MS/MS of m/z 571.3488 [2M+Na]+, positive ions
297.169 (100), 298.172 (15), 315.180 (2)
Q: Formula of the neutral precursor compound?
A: C15H22N4O
Q: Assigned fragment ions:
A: 297.169 C15H22N4NaO+
Q: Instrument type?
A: Bruker timsTOF Pro 2
Q: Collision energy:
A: 20/40/60 eV combined
Q: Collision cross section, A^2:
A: 245.4
